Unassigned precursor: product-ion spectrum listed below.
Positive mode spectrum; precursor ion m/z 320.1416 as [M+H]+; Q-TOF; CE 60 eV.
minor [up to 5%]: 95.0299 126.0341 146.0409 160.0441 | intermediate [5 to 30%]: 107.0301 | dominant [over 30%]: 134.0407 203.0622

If [M+H]+ is correct, the neutral compound is 320.1416 - 1.0073 = 319.1343 Da.
Entry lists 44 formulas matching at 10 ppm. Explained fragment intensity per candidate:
C16H18FN3O3 +3.5 ppm, 100%
C10H19FN7O2P +6.7 ppm, 98%
C9H15F2N9O2 +8.3 ppm, 98%
The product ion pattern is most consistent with C16H18FN3O3 (mass error +3.5 ppm, RDBE 9).
Explained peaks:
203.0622 C11H8FN2O+, loss of C5H11NO2
160.0441 C9H5FN2+, loss of C7H14NO3
Formula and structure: C16H18FN3O3; Cn1nc(C(=O)NC2CCOCC2O)cc1-c1ccc(F)cc1
